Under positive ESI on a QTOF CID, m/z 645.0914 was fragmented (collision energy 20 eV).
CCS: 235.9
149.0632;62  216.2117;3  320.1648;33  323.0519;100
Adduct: [2M+H]+
Formula: C16H15ClO3S
Smiles: O=S(Cc1ccccc1Cl)Cc1cccc2c1OCCO2
